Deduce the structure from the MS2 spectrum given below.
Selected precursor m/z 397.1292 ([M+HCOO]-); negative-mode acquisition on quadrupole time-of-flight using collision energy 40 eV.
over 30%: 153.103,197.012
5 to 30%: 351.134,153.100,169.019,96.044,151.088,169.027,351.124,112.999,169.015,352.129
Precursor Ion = C17H22ClN4O5-
Formula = C16H21ClN4O3
Groups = lactam, methoxy, urea, pyridine, piperidine, aryl chloride
Smiles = COc1ncc(CNC(=O)N2CCCC3C(=O)N(C)CC32)cc1Cl
